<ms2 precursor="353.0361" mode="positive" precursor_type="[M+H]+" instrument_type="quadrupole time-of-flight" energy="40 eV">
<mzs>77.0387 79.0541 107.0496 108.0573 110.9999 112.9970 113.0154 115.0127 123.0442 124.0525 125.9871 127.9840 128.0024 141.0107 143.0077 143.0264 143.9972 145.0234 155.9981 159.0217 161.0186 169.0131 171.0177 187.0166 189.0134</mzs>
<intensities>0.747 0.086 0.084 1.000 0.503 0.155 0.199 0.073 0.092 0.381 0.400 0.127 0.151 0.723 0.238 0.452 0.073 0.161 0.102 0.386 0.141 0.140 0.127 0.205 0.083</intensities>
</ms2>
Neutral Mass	352.0285
Fragments	143.0264 C7H8ClO+, 141.0107 C7H6ClO+, 123.0442 C7H7O2+, 113.0154 C6H6Cl+, 110.9999 C6H4Cl+, 107.0496 C7H7O+, 77.0387 C6H5+
Formula	C15H13ClN2O4S
Groups	methoxy; benzene ring; imidazole; aryl chloride
Smiles	n1(S(=O)(=O)c2cc(OC)c(Cl)cc2OC)cnc2ccccc21
